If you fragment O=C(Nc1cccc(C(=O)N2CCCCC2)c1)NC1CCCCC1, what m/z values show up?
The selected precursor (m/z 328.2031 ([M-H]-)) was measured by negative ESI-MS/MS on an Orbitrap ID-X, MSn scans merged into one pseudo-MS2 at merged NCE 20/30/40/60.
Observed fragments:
(328.202; 5) C19H26N3O2- | (203.118; 100) C12H15N2O- | (175.124; 7) C11H15N2- | (92.050; 9) C6H6N- | (91.043; 8) C6H5N-
